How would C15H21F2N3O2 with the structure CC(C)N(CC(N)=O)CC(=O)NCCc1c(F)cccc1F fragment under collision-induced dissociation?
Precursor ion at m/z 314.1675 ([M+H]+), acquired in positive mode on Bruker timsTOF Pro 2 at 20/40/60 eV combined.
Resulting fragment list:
>30%: 129.103 [C6H13N2O+]; 141.052 [C8H7F2+]; 170.078 [C9H10F2N+]; 227.100 [C11H13F2N2O+]; 269.147 [C14H19F2N2O+]
5-30%: 121.045 [C8H6F+]; 232.091; 314.168 [C15H22F2N3O2+]
